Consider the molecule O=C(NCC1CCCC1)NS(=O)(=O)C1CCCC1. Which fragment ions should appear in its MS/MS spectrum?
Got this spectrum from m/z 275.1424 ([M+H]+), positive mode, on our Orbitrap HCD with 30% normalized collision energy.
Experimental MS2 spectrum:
194.990 Th, 166;
166.995 Th, 97;
143.118 Th, 194 [C7H15N2O+];
135.091 Th, 443;
100.112 Th, 140 [C6H14N+];
83.085 Th, 1000 [C6H11+];
79.021 Th, 164 [C2H7OS+];
69.070 Th, 405 [C5H9+];
63.985 Th, 168 [H2NOS+];
61.039 Th, 145 [CH5N2O+];
55.054 Th, 107 [C4H7+]
